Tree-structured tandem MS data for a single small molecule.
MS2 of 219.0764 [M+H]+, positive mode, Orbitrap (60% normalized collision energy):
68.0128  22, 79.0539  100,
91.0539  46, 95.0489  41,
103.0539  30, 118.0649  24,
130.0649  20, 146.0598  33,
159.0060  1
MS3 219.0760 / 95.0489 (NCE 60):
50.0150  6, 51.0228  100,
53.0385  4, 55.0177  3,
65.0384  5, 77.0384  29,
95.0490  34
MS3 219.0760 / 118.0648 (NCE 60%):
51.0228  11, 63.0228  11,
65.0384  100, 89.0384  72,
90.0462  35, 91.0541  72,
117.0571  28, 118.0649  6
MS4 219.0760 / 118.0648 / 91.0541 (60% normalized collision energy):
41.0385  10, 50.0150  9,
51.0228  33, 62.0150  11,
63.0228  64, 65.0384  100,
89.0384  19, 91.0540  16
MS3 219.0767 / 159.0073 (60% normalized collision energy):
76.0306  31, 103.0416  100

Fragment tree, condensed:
C11H11N2O3+, minus C2H8N2 gives C9H3O3+
{"formula": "C11H10N2O3", "name": "1-(4-methylphenyl)-5-oxo-2,5-dihydro-1H-pyrazole-3-carboxylic acid", "smiles": "Cc1ccc(-n2[nH]c(C(=O)O)cc2=O)cc1"}
